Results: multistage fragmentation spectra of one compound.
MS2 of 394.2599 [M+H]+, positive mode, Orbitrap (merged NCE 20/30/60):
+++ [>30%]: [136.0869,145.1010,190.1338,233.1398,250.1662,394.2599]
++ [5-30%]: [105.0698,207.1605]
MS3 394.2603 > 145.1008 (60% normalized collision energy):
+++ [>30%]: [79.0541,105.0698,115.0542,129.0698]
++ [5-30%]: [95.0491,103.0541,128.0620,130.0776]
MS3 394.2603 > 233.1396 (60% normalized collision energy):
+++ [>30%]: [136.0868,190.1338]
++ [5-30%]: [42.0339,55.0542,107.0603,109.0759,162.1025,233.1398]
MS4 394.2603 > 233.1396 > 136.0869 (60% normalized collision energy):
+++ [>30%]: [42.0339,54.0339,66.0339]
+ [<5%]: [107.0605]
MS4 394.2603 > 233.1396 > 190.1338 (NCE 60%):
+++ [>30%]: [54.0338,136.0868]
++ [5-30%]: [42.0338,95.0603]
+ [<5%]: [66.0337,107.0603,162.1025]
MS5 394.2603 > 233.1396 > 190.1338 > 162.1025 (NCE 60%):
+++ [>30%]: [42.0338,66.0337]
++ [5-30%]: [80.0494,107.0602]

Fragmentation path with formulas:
C23H32N5O+ -(C12H19N5O)-> C11H13+
C23H32N5O+ -(C11H15N)-> C12H17N4O+ -(C5H7NO)-> C7H10N3+
C23H32N5O+ -(C11H15N)-> C12H17N4O+ -(CHNO)-> C11H16N3+ -(C2H4)-> C9H12N3+
FORMULA	C23H31N5O
SMILES	Cc1ccc2c(c1)C(NC(=O)NC1CCN(c3cc(C)nc(C)n3)CC1)CCC2
